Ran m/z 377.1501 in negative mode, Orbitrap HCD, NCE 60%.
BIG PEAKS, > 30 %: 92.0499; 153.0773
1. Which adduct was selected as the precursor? [M+Cl]-
2. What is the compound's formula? C17H22N6O2
3. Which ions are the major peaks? 92.0499 C6H6N-
4. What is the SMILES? CN(C)c1nc(N2CCOCC2)ncc1NC(=O)Nc1ccccc1
